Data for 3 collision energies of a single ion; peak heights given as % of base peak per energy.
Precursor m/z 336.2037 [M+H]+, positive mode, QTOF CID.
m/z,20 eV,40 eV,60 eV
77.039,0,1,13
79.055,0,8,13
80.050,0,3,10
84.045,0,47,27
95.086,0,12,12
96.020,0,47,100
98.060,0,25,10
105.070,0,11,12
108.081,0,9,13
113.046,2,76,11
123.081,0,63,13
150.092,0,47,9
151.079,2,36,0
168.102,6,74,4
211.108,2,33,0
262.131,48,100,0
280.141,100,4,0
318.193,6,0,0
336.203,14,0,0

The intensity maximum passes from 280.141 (C12H18N5O3+) at low energy to 96.020 (C3H2N3O+) at high energy.
Q: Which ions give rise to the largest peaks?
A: 280.141 C12H18N5O3+; 262.131 C12H16N5O2+; 211.108 C10H15N2O3+; 168.102 C9H14NO2+; 150.092 C9H12NO+; 123.081 C8H11O+; 113.046 C3H5N4O+; 108.081 C7H10N+
Q: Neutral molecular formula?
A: C16H25N5O3
Q: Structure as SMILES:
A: N(C(=O)c1ncn(C(C)(C)C)n1)C1CCC(=O)NC1C1CCCO1
